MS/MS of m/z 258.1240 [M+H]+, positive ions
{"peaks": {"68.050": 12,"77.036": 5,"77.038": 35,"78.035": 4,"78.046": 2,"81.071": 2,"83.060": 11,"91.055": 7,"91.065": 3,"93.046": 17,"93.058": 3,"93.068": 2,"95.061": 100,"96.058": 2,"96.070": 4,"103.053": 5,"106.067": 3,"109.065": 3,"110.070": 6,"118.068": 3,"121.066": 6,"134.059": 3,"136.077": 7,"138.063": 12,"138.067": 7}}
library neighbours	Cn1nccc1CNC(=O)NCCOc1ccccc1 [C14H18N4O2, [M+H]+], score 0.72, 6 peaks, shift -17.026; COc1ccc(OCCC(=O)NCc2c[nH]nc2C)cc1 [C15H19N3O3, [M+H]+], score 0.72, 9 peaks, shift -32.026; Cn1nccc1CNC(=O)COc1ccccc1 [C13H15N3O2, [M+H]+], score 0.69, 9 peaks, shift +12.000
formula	C14H15N3O2
smiles	c1(C)cnc(C(=O)NC2CCCc3occc32)cn1
instrument	Bruker timsTOF Pro 2
collision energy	60 eV
ccs	169.4
